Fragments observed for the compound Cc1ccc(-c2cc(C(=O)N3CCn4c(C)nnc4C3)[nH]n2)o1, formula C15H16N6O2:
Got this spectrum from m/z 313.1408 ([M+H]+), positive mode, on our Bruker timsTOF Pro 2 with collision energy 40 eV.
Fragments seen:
'91.054','34';
'96.056','64' "C4H6N3+";
'105.045','37' "C6H5N2+";
'119.050','204';
'120.045','264';
'138.090','36';
'139.099','412' "C6H11N4+";
'175.051','999' "C9H7N2O2+"
CCS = 180.7
